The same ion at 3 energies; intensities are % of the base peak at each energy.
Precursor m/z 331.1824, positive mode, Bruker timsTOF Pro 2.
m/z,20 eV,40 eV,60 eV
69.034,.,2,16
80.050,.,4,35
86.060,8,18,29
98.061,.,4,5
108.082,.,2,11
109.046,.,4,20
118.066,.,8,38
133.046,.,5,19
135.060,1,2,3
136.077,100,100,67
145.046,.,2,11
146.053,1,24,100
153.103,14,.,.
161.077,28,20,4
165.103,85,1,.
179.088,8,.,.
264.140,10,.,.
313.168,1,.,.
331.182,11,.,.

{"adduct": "[M+H]+", "fragments": "264.140 C15H19FNO2+; 161.077 C11H10F+; 146.053 C10H7F+; 145.046 C10H6F+; 133.046 C9H6F+; 109.046 C7H6F+; 86.060 C4H8NO+; 69.034 C4H5O+", "formula": "C19H23FN2O2", "smiles": "O=C(CCCn1cccc1)NCC1CCOC1c1ccc(F)cc1"}
